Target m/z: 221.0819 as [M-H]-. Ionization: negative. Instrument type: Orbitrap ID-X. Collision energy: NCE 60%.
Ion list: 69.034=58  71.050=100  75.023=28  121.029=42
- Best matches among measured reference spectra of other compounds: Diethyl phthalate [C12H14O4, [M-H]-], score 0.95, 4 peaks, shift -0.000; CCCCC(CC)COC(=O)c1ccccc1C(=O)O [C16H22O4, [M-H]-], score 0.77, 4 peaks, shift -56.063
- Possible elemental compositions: C12H14O4 (-0.1 ppm), C10H16F2OS (+0.8 ppm), C6H15N4O3P (+4.5 ppm); 4 CHNOPSFCl formulas within 5 ppm
- Give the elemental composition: C12H14O4
- Any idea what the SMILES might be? O=C(O)c1ccccc1C(=O)OCCCC
- What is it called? Monobutyl phthalate
- Most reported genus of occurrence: Oecophylla
